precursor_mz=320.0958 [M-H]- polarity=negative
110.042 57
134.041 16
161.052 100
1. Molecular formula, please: C17H12FN5O
2. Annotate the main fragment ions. 161.052 C9H6FN2-
3. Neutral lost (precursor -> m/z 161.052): C8H5N3O
4. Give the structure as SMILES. n1(-c2ccc(F)cc2)ccc(C(=O)Nc2ccc3nccn3c2)n1
5. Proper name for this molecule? 1-(4-fluorophenyl)-N-{imidazo[1,2-a]pyridin-6-yl}-1H-pyrazole-3-carboxamide
6. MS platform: Bruker timsTOF Pro 2
7. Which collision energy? 40 eV
8. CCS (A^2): 180.5
